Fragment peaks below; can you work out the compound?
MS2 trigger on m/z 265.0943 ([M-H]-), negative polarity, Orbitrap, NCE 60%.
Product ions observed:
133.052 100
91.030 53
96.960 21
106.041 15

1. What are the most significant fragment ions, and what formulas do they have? 133.052 C6H5N4-
2. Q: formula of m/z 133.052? C6H5N4-
3. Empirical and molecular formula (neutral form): C11H14N4O4
4. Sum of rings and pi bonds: 7
5. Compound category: Nucleosides, nucleotides, and analogues > Pyrrolopyrimidine nucleosides and nucleotides
6. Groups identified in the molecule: alcohol; aniline nitrogen; pyrimidine
7. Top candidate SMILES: Nc1ncnc2c1ccn2C1OC(CO)C(O)C1O
8. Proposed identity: tubercidin
9. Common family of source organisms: Streptomycetaceae
